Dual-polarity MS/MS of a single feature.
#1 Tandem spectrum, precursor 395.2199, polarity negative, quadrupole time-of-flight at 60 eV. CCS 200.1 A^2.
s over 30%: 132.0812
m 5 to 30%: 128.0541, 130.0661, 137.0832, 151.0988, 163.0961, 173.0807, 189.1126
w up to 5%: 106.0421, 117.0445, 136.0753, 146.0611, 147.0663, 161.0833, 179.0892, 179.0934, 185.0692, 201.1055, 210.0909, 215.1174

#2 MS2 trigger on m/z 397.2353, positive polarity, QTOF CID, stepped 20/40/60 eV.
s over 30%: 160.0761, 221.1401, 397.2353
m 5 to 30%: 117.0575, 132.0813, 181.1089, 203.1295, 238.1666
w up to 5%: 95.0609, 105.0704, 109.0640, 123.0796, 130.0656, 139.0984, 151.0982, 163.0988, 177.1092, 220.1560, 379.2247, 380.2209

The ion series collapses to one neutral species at 396.2272 from 395.2199 as [M-H]-, 396.2280 from 397.2353 as [M+H]+.
Q: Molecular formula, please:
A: C21H28N6O2
Q: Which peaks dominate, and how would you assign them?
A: from the [M+H]+ precursor, 221.1401 C11H17N4O+; 203.1295 C11H15N4+; 160.0761 C10H10NO+; 132.0813 C9H10N+; 117.0575 C8H7N+
Q: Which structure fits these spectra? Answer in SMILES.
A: CN(C)c1cc(N2CC(O)CC2CNC(=O)c2cncc3c2CCCC3)ncn1
